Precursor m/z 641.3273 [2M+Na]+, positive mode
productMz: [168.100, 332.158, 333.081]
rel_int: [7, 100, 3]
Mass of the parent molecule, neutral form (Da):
309.1689
Give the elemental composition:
C15H23N3O4
Fragmentation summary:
332.158 C15H23N3NaO4+; 168.100 C7H15NNaO2+
Candidate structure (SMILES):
c1nc(OC)c(NC(=O)NCC2(O)CC(OCC)C2)cc1C
Which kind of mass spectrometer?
Bruker timsTOF Pro 2
Which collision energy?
40 eV
CCS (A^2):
243.4
